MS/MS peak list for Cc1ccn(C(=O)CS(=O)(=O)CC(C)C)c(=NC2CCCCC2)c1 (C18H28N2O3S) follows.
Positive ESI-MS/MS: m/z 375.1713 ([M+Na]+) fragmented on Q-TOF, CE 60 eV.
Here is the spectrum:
s, over 30%: 149.072 [C8H9N2O+] 121.077 [C7H9N2+] | m, 5 to 30%: 92.049 [C6H6N+] 109.075 [C6H9N2+] | w, up to 5%: 65.039 105.034 112.076 164.014
Collision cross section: 195.6
